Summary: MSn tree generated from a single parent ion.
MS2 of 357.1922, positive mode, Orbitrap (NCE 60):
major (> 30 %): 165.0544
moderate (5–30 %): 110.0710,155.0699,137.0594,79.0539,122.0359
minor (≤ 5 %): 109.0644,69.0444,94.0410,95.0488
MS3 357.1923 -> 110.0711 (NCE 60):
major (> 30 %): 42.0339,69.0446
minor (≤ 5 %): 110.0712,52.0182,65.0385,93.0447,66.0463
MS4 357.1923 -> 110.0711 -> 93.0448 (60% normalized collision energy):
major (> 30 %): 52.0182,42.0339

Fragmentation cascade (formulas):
C19H25N4O3+ -(C14H17NO3)-> C5H8N3+ -(H3N)-> C5H5N2+
Which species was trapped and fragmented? [M+H]+
Anyone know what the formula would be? C19H24N4O3
Structure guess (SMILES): COc1ccc(C(=O)N2CCC(Nc3ccnc(C)n3)CC2)cc1OC
